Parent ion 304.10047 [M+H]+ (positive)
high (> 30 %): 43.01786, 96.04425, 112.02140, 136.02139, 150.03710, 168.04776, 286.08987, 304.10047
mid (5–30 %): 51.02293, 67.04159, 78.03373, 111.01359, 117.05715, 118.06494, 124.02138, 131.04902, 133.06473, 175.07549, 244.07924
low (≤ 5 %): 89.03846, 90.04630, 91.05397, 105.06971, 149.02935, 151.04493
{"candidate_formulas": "C10H16F3NO6 (+0.7 ppm), C6H13ClF3N9 (-0.9 ppm), C16H17NO3S (+0.9 ppm); 21 CHNOPSFCl formulas within 5 ppm", "formula": "C16H17NO3S", "smiles": "CC(=O)c1ccc(OCC(O)CSc2ccccn2)cc1", "instrument": "Orbitrap ID-X, MSn scans merged into one pseudo-MS2", "collision_energy": "merged NCE 20/30/40/60"}
